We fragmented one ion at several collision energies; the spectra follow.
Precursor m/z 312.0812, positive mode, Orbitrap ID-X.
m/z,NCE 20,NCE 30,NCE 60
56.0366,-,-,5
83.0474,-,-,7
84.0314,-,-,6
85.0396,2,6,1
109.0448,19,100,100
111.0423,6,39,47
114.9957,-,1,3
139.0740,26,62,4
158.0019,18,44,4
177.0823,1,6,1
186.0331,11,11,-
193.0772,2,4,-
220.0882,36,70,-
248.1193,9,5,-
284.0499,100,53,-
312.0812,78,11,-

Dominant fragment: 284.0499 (C11H11FN3O3S+) at low energy, 109.0448 (C7H6F+) at high energy.
1. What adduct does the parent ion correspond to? [M+H]+
2. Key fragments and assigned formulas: 284.0499 C11H11FN3O3S+; 186.0331 C6H8N3O2S+; 158.0019 C4H4N3O2S+; 139.0740 C6H9N3O+; 111.0423 C4H5N3O+; 109.0448 C7H6F+
3. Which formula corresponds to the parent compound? C13H14FN3O3S
4. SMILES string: CCOc1ncc(NS(=O)(=O)Cc2ccccc2F)cn1
